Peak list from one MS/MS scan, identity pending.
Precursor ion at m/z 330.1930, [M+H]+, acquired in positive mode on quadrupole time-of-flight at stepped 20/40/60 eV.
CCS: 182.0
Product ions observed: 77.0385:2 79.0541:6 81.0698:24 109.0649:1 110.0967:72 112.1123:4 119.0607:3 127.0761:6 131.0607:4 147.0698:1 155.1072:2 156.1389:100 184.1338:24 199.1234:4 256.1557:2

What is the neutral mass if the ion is [M+H]+? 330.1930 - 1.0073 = 329.1857 Da.
Searched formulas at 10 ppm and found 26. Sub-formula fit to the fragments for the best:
C17H23N5O2 +1.7 ppm, 97%
C14H24FN5O3 -1.8 ppm, 94%
C15H28N3O3P -3.4 ppm, 94%
Result: C17H23N5O2 explains the most MS/MS signal at +1.7 ppm, RDBE 9.
The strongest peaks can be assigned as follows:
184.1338 C10H18NO2+, loss of C7H6N4
156.1389 C9H18NO+, loss of C8H6N4O
127.0761 C7H11O2+, loss of C10H13N5
112.1123 C7H14N+, loss of C10H10N4O2
110.0967 C7H12N+, loss of C10H12N4O2
81.0698 C6H9+, loss of C11H15N5O2
79.0541 C6H7+, loss of C11H17N5O2
For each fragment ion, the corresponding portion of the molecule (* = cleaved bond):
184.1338 *CNC1(C(=O)OCC)CCCCC1
127.0761 *OC(=O)C1(*)CCCCC1
112.1123 *CNC1(*)CCCCC1
110.0967 *CNC1(*)CCCCC1
Correct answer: CCOC(=O)C1(NCc2nnnn2-c2ccccc2)CCCCC1 with formula C17H23N5O2
